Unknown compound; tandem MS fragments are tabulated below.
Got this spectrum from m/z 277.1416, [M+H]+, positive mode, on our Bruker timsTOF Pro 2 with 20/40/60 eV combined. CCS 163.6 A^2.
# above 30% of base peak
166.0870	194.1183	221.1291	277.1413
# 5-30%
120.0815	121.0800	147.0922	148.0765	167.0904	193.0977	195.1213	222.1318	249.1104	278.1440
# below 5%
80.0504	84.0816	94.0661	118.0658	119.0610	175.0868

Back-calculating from [M+H]+, 277.1416 - 1.0073 yields a neutral mass of 276.1343 Da.
Of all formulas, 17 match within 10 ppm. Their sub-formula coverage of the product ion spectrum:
C9H17FN6O3 -1.1 ppm, 87%
C12H16N6O2 +3.1 ppm, 90%
C7H17ClN10 +6.2 ppm, 79%
Candidate C12H16N6O2 preferred (+3.1 ppm, RDBE 8); candidates such as C9H17FN6O3 achieve the same coverage only with more heteroatom kinds.
Fragment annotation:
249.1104 C10H13N6O2+, loss of ethylene (C2H4)
120.0815 C8H10N+, loss of C4H7N5O2
118.0658 C8H8N+, loss of C4H9N5O2
84.0816 C5H10N+, loss of C7H7N5O2; tetrahydropyridinium (piperidine type)
80.0504 C5H6N+, loss of C7H11N5O2
Q: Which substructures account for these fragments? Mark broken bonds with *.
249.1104 *OC(=O)C1CCCN(c2ccc3nnnn3n2)C1
84.0816 *C1CCCN(*)C1
80.0504 *C1CCCN(*)C1
Best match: CCOC(=O)C1CCCN(c2ccc3nnnn3n2)C1 [C12H16N6O2]
